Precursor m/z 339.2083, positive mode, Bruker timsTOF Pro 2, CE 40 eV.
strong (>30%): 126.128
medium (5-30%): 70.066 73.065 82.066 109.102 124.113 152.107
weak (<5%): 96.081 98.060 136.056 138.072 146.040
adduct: [M+H]+
candidate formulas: C18H27FN2O3 (+1.3 ppm), C15H32Cl2N4 (+1.8 ppm), C15H28F2N2O4 (-2.0 ppm), C13H28ClFN6O (+3.9 ppm), C14H23FN8O (+9.3 ppm); 28 CHNOPSFCl formulas within 10 ppm
formula: C18H27FN2O3
rdbe: 6
smiles: COC(CNC(=O)N1CC(C)(C)OC(C)(C)C1)c1ccc(F)cc1
